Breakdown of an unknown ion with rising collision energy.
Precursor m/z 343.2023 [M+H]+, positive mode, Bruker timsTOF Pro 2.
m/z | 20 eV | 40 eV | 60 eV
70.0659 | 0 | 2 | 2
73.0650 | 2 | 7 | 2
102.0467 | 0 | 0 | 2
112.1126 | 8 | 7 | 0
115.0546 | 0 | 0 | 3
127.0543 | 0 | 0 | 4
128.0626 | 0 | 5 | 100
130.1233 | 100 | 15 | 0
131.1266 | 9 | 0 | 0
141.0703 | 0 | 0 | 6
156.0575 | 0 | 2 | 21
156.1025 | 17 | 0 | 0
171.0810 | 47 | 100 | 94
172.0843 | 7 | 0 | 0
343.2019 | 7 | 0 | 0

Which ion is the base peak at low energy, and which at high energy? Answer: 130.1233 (C7H16NO+) and 128.0626 (C10H8+), respectively.
- Label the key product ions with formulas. 171.0810 C12H11O+; 156.1025 C8H14NO2+; 156.0575 C11H8O+; 130.1233 C7H16NO+; 128.0626 C10H8+
- Assigned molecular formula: C20H26N2O3
- Elucidated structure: C(CO)CCN(C(=O)NCc1ccc2cc(OC)ccc2c1)C1CC1
